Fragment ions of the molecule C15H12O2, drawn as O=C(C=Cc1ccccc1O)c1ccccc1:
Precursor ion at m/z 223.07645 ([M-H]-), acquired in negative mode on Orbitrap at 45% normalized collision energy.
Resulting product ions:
Product m/z|height
195.08047|100
117.03389|33
93.03389|18
223.07539|15
221.05975|10
193.06490|6
145.02864|4
119.04943|2
